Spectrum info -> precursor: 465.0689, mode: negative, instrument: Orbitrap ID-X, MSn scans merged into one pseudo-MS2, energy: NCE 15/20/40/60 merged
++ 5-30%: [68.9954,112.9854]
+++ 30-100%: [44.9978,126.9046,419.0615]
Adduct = [M+HCOO]-
Formula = C19H21IN2O
Neutral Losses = CH2O2 (formic acid from the adduct) to 419.0615
Name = 4-IBP
Smiles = c1(I)ccc(C(=O)NC2CCN(Cc3ccccc3)CC2)cc1
